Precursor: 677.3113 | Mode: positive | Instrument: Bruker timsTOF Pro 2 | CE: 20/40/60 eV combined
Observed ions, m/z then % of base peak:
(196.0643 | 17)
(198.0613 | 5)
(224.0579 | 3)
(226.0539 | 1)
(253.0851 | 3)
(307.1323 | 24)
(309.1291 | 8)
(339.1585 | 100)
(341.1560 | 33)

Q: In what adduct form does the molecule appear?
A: [2M+H]+
Q: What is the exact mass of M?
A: 338.1510
Q: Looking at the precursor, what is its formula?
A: C32H47Cl2N8O4+
Q: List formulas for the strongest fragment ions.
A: 339.1585 C16H24ClN4O2+, 307.1323 C15H20ClN4O+, 253.0851 C11H14ClN4O+, 196.0643 C9H11ClN3+
Q: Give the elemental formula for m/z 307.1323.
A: C15H20ClN4O+
Q: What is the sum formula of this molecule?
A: C16H23ClN4O2
Q: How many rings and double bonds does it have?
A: 7
Q: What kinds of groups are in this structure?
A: amide; methoxy; aniline nitrogen; piperidine; pyrimidine; aryl chloride
Q: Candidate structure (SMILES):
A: COC1CCN(C(=O)c2nc(N3CCCCC3)ncc2Cl)CC1
